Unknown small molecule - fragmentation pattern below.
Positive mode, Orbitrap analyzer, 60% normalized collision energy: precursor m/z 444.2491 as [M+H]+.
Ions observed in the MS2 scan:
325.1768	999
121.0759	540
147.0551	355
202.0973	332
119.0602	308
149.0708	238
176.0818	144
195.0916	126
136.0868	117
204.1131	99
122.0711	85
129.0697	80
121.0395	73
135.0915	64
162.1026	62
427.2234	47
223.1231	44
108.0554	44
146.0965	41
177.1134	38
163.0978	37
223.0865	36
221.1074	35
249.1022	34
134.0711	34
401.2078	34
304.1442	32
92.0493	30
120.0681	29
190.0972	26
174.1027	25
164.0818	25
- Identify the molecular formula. C25H29N7O
- Assigned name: 1-[2-(3-PHENYLPIPERAZIN-1-YL)PYRIDINE-4-CARBONYL]-4-(PYRIMIDIN-2-YL)-1,4-DIAZEPANE
- Top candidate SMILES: O=C(c1ccnc(N2CCNC(c3ccccc3)C2)c1)N1CCCN(c2ncccn2)CC1
